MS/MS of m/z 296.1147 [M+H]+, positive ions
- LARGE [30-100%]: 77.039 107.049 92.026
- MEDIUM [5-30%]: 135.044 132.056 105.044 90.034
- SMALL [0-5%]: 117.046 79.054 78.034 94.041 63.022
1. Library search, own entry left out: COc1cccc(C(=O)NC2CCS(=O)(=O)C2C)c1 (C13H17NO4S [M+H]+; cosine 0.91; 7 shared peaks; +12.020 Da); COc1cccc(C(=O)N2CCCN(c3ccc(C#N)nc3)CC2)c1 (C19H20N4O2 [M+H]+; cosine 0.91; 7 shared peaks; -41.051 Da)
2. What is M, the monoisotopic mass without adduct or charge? 295.1069
3. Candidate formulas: C12H22FNO2S2 (-0.6 ppm), C9H19Cl2N7 (-1.6 ppm), C15H13N5O2 (+1.7 ppm), C15H21NOS2 (+3.3 ppm), C9H15F2N5O4 (-6.1 ppm); 29 CHNOPSFCl formulas within 10 ppm
4. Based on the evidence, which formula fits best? C15H13N5O2
5. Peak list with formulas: 135.044 C8H7O2+; 107.049 C7H7O+; 90.034 C6H4N+; 79.054 C6H7+; 77.039 C6H5+
6. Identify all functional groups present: amide, methoxy, benzene ring
7. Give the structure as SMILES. COc1cccc(C(=O)Nc2ccc(-c3nnn[nH]3)cc2)c1
8. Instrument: Bruker timsTOF Pro 2
9. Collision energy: 60 eV
10. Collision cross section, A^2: 175.0
